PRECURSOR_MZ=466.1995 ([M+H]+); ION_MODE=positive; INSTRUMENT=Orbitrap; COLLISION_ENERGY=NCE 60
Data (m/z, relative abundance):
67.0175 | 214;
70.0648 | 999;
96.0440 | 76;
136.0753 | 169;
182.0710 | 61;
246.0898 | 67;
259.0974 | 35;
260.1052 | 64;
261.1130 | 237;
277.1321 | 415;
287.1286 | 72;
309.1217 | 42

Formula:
C26H23N7O2
Which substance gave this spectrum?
Acalabrutinib
Inferred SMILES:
CC#CC(=O)N1CCCC1c1nc(-c2ccc(C(=O)Nc3ccccn3)cc2)c2c(N)nccn12
